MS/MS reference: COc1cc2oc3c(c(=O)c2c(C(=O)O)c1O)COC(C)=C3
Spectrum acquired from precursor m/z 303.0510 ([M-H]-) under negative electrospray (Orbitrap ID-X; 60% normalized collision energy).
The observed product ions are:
strong (>30%): 173.0241 [C10H5O3-] 201.0188 [C11H5O4-]
medium (5-30%): 145.0292 [C9H5O2-] 157.0292 [C10H5O2-] 171.0450 172.0528 188.0477 [C11H8O3-] 229.0136 [C12H5O5-]
